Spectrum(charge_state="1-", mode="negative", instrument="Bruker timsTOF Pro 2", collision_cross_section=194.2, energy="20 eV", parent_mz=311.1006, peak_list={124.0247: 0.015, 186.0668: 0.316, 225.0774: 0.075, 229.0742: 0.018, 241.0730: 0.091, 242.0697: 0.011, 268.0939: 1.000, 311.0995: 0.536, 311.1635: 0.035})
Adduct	[M-H]-
Formula	C13H12N8O2
Precursor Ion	C13H11N8O2-
Neutral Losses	CHNO (isocyanic acid) to 268.0939
Smiles	[nH]1nnnc1CNC(=O)c1cc(C(N)=O)n(-c2ccccc2)n1
